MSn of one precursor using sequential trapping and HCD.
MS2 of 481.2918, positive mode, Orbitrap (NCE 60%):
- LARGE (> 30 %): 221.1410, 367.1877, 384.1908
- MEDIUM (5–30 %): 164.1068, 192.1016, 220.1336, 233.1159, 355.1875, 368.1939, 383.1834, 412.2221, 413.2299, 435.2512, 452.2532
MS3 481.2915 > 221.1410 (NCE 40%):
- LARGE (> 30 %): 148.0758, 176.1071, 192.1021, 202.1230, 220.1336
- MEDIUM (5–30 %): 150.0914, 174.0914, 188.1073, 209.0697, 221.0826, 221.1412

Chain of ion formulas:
C26H37N6O3+ -(C13H18N5O)-> C13H19NO2+
- Ionized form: [M+H]+
- Composition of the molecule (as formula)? C26H36N6O3
- Top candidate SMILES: CCOc1cc(N2CCC(O)CC2)ccc1Nc1ncc2c(n1)N(C1CCCC1)CCC(=O)N2C
- Assigned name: Mps1-IN-2
